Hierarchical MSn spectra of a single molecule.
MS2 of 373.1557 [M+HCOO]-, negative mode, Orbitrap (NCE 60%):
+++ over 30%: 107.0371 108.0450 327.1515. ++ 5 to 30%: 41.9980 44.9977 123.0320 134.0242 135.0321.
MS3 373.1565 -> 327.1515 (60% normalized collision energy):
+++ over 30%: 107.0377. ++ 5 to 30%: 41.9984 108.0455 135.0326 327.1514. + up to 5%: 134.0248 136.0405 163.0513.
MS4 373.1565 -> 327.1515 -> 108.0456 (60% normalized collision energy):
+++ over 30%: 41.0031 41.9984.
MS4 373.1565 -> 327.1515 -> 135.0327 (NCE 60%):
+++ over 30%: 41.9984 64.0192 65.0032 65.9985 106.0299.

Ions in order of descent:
C20H22FN2O4- -(CH2O2)-> C19H20FN2O2- -(C13H14FNO)-> C6H6NO-
C20H22FN2O4- -(CH2O2)-> C19H20FN2O2- -(C12H15FN)-> C7H5NO2-
Formula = C19H21FN2O2
Smiles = Cc1cc(=O)[nH]cc1C(=O)N1CCCC(c2ccc(F)cc2)CC1
